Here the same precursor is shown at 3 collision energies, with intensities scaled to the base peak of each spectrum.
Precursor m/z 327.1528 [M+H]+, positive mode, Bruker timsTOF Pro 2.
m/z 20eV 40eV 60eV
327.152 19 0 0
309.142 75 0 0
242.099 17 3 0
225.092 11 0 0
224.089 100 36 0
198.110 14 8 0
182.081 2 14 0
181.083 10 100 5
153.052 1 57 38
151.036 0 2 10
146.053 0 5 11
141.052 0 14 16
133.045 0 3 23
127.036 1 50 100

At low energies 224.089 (C12H12F2NO+) dominates the spectrum; 127.036 (C7H5F2+) does so at high energies.
fragments	309.142 C16H19F2N2O2+, 224.089 C12H12F2NO+, 198.110 C11H14F2N+, 182.081 C9H12NO3+, 181.083 C11H11F2+, 153.052 C9H7F2+, 151.036 C9H5F2+, 141.052 C8H7F2+
formula	C16H20F2N2O3
smiles	CC(CNC(=O)N1CCC(c2cccc(F)c2F)CC1)C(=O)O
